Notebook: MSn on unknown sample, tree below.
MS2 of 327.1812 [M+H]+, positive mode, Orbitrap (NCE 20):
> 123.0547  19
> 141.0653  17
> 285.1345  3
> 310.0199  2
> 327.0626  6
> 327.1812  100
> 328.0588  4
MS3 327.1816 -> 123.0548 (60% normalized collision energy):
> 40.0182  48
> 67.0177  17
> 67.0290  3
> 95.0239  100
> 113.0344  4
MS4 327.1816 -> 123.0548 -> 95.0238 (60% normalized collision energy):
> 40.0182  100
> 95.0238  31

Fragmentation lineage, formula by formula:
C18H23N4O2+ -(C12H16N2O)-> C6H7N2O+ -(C2H4)-> C4H3N2O+
1. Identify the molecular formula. C18H22N4O2
2. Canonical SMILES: CCCN1C(=O)CCc2cc(NC(=O)c3ccn(CC)n3)ccc21
3. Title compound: 1-ETHYL-N-(2-OXO-1-PROPYL-1,2,3,4-TETRAHYDROQUINOLIN-6-YL)-1H-PYRAZOLE-3-CARBOXAMIDE
